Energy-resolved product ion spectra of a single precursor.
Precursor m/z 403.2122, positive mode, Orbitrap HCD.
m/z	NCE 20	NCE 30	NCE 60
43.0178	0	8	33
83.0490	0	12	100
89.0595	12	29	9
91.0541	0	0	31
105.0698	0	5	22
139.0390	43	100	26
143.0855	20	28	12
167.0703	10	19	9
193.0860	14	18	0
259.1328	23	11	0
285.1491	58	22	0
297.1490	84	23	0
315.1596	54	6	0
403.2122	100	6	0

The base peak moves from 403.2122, C23H31O6+, at the lowest energy to 83.0490, C5H7O+, at the highest.
ADDUCT	[M+H]+
FRAGMENTS	315.1596 C19H23O4+; 297.1490 C19H21O3+; 285.1491 C18H21O3+; 259.1328 C16H19O3+; 193.0860 C11H13O3+; 167.0703 C9H11O3+; 143.0855 C11H11+; 139.0390 C7H7O3+
FORMULA	C23H30O6
CLASS	Pyranones and derivatives
NP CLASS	Polyketides; Linear polyketides
SMILES	Cc1c(OC)cc(C=CC=CC=CC(C)=CC2(C)OC(C)C(C)(O)C2O)oc1=O
